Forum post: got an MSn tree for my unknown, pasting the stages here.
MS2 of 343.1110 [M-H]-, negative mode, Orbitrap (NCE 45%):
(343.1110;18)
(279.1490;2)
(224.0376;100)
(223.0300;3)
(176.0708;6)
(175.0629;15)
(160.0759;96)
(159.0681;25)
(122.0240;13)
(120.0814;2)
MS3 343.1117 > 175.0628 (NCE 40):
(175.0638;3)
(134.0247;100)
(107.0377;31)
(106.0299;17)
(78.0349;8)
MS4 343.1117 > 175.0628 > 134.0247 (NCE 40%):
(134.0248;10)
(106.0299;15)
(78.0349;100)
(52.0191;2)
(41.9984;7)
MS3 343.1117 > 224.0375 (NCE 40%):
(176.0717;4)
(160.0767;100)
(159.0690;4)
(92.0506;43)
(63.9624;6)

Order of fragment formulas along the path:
C18H19N2O3S- -(C8H9N)-> C10H10NO3S-
{"formula": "C18H20N2O3S", "smiles": "Cc1cccc(C)c1NS(=O)(=O)c1ccc(NC(=O)C2CC2)cc1"}
